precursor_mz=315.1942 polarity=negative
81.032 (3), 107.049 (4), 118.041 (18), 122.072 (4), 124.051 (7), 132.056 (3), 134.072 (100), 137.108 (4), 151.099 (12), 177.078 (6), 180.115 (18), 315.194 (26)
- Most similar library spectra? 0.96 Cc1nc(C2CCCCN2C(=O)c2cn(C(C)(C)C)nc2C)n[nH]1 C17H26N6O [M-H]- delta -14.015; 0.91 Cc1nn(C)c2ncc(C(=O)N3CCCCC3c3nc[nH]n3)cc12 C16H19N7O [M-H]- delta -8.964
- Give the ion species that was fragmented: [M-H]-
- Give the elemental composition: C16H24N6O
- Main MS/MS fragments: 180.115 C9H14N3O-; 134.072 C7H8N3-; 118.041 C6H4N3-
- The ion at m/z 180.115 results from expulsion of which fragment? C7H9N3
- Calc. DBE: 8
- SMILES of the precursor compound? Cc1nn(C(C)(C)C)cc1C(=O)N1CCCCC1c1nc[nH]n1
- Which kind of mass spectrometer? Bruker timsTOF Pro 2
- CE: 40 eV
- CCS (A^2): 181.9
